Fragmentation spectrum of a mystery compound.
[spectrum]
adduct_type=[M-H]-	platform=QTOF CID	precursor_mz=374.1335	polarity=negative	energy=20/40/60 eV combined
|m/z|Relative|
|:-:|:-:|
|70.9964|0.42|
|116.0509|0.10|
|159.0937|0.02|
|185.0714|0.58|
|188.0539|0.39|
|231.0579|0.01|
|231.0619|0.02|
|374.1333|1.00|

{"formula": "C22H21N3OS", "smiles": "Cc1nc(Cc2ccccc2)sc1C(=O)NCCc1c[nH]c2ccccc12"}
